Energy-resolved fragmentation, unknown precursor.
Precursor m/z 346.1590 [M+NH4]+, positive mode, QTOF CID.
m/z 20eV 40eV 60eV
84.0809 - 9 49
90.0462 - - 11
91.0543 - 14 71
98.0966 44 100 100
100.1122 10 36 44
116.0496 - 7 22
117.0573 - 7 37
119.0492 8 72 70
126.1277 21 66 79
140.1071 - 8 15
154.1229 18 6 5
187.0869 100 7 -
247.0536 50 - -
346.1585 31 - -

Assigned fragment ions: 247.0536 C12H11N2O2S+; 154.1229 C9H16NO+; 140.1071 C8H14NO+; 126.1277 C8H16N+; 119.0492 C8H7O+; 100.1122 C6H14N+; 98.0966 C6H12N+; 91.0543 C7H7+
MolecularFormula: C15H21FN2O3S
Best-matching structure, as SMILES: CC(C)CCN(C(=O)c1cc(S(N)(=O)=O)ccc1F)C1CC1
